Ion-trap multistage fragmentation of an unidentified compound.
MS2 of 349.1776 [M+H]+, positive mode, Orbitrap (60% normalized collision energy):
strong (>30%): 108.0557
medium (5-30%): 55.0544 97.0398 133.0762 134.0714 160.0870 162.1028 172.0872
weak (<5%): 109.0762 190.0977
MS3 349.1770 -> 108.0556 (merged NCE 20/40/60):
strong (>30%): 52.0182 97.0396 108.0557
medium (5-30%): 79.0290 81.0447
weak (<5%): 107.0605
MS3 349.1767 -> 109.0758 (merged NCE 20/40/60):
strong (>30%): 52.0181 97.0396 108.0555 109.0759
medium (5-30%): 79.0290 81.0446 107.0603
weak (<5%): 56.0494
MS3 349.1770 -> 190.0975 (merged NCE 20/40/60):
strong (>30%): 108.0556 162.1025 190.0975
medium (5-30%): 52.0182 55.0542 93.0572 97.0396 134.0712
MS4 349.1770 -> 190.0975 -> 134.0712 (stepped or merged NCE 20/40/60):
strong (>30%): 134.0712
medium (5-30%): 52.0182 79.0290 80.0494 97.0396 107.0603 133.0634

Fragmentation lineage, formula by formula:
C19H21N6O+ -(C14H15N3O)-> C5H6N3+
C19H21N6O+ -(C13H12N4O)-> C6H9N2+
C19H21N6O+ -(C9H9N3)-> C10H12N3O+ -(C3H4O)-> C7H8N3+
- Formula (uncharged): C19H20N6O
- Report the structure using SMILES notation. O=C(Nc1ccc(-c2cnc[nH]2)cc1)C1CCN(c2cnccn2)CC1
